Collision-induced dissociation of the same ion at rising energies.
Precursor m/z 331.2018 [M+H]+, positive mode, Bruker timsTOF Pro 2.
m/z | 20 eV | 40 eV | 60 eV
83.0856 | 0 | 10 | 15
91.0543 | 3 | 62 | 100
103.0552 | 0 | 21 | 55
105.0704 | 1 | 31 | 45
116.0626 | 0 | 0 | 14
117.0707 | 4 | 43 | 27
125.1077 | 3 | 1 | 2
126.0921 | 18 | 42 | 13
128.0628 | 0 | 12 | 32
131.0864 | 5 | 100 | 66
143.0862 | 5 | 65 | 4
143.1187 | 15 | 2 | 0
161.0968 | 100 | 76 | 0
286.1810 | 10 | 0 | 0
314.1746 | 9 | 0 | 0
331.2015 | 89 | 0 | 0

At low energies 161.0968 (C11H13O+) dominates the spectrum; 91.0543 (C7H7+) does so at high energies.
Give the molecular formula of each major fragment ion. 286.1810 C18H24NO2+, 161.0968 C11H13O+, 143.1187 C7H15N2O+, 143.0862 C11H11+, 131.0864 C10H11+, 128.0628 C10H8+, 126.0921 C7H12NO+, 117.0707 C9H9+
MolecularFormula: C19H26N2O3
Structure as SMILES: NC(=O)C1CCC(NC(=O)C2(c3ccccc3)CCOCC2)CC1
